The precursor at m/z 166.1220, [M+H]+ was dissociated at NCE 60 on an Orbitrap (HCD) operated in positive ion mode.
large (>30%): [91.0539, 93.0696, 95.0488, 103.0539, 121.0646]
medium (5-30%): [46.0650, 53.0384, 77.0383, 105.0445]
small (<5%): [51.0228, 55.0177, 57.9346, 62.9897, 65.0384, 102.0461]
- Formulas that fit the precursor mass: C10H15NO (-3.9 ppm)
- From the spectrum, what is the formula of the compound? C10H15NO
- Characteristic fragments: 91.0539 = benzyl/tropylium; 77.0383 = phenyl
- Identify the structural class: Phenethylamines
- Give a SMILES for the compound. CN(C)CCc1ccc(O)cc1
- State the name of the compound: Hordenine
- Where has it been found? Acacia holosericea, Acacia harpophylla and 36 more
